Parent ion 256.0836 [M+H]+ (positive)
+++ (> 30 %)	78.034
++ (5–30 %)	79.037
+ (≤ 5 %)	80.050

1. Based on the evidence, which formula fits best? C12H9N5O2
2. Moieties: amide; pyridine; furan
3. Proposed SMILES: O=C(Nc1nnc(-c2ccco2)[nH]1)c1ccccn1
4. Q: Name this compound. N-[5-(furan-2-yl)-4H-1,2,4-triazol-3-yl]pyridine-2-carboxamide
5. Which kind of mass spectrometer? Bruker timsTOF Pro 2
6. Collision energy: 60 eV
7. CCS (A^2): 153.1
